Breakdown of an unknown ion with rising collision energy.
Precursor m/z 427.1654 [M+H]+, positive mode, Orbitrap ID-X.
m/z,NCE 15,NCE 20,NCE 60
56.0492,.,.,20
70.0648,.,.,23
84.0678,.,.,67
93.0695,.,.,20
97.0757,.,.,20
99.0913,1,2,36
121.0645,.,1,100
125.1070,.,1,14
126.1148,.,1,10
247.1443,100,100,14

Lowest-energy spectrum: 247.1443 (C14H19N2O2+) on top. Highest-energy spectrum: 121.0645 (C8H9O+) on top.
fragments: 247.1443 C14H19N2O2+, 126.1148 C7H14N2+, 125.1070 C7H13N2+, 121.0645 C8H9O+, 99.0913 C5H11N2+, 97.0757 C5H9N2+, 93.0695 C7H9+, 84.0678 C4H8N2+
formula: C21H23ClN6O2
smiles: CC(Oc1ccccc1)C(=O)N1CCN(Cc2nnnn2-c2ccc(Cl)cc2)CC1
